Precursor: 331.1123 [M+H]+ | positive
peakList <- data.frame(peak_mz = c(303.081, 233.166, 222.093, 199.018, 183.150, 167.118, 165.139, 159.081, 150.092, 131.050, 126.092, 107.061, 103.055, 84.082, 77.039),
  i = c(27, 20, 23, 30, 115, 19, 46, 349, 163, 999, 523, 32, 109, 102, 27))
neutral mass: 330.1038
candidate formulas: C12H13F3N6O2 (-0.6 ppm), C17H18N2O3S (+3.7 ppm), C16H21Cl2FN2 (-4.7 ppm), C9H15ClN10O2 (-5.4 ppm); 71 CHNOPSFCl formulas within 10 ppm
formula: C17H18N2O3S
smiles: c1(C2CCC2)ccc(C(=O)Nc2ccc(S(N)(=O)=O)cc2)cc1
name: 4-cyclobutyl-N-(4-sulfamoylphenyl)benzamide
instrument: Bruker timsTOF Pro 2
collision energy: 40 eV
ccs: 187.8
